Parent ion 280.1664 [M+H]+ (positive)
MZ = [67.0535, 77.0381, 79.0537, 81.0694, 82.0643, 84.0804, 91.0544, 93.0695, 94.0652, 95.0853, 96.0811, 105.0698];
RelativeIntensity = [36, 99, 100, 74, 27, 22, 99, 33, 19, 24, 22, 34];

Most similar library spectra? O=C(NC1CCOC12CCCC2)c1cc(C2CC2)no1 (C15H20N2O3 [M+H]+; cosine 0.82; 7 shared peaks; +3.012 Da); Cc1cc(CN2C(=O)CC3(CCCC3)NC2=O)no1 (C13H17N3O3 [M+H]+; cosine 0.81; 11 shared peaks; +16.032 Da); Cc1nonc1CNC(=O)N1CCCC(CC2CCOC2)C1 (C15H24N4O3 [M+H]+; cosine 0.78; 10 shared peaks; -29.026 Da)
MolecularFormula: C14H21N3O3
What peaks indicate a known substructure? 84.0804 = tetrahydropyridinium (piperidine type)
What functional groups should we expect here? amide, piperidine
Which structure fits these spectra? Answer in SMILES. n1c(C(=O)N2CCCC(C3CCOCC3)C2)noc1C
MS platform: Bruker timsTOF Pro 2
Collision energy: 60 eV
CCS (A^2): 164.5
